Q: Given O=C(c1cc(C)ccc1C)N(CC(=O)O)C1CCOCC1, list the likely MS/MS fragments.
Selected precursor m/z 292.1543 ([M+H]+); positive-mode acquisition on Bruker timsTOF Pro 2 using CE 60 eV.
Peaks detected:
tall [30-100%]:
77.0380 [C6H5+] 79.0539 103.0548 [C8H7+] 105.0703 [C8H9+]
short [0-5%]:
133.0637 [C9H9O+]
